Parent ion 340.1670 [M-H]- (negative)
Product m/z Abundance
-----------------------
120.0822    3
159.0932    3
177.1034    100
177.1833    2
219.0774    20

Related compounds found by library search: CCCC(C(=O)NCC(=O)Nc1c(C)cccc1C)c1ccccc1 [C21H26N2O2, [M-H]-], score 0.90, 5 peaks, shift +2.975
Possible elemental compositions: C19H23N3O3 (+1.0 ppm), C12H23N9OS (-1.0 ppm), C17H25F2N3S (+1.6 ppm), C19H23F4N (-7.0 ppm); 42 CHNOPSFCl formulas within 10 ppm
Which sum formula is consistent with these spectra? C19H23N3O3
Main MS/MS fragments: 219.0774 C11H11N2O3-, 177.1034 C10H13N2O-
Proposed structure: COc1cccc(CNC(=O)NCC(=O)Nc2c(C)cccc2C)c1
MS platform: Bruker timsTOF Pro 2
Energy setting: 20 eV
CCS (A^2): 180.4
